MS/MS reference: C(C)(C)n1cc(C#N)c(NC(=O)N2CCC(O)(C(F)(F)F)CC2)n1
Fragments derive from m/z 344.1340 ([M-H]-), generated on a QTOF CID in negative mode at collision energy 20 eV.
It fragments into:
175.0628 / 100, 274.1315 / 52, 344.1344 / 38, 98.0617 / 34, 149.0834 / 16, 133.0155 / 15, 168.0647 / 14, 166.0617 / 4, 68.9958 / 3
CCS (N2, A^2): 182.6
